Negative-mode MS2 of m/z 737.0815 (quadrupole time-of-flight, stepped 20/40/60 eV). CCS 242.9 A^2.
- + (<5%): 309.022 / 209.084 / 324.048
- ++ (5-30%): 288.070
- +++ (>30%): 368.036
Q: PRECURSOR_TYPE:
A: [2M-H]-
Q: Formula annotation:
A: C16H16ClNO5S
Q: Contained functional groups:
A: carboxylic acid, methoxy, aniline nitrogen, sulfonamide, benzene ring, aryl chloride
Q: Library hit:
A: 2-chloro-5-(4-methoxy-2,5-dimethylbenzenesulfonamido)benzoic acid
Q: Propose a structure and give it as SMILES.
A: COc1cc(C)c(S(=O)(=O)Nc2ccc(Cl)c(C(=O)O)c2)cc1C
